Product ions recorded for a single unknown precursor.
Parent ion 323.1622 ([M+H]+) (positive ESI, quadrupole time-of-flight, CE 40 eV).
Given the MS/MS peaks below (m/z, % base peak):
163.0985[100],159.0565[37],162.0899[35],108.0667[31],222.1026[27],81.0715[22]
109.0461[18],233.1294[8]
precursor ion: C17H19N6O+
formula: C17H18N6O
smiles: CNc1cc2c(nn1)CCN(C(=O)c1cn3c(C)cccc3n1)C2
name: N-methyl-6-{5-methylimidazo[1,2-a]pyridine-2-carbonyl}-5H,6H,7H,8H-pyrido[4,3-c]pyridazin-3-amine
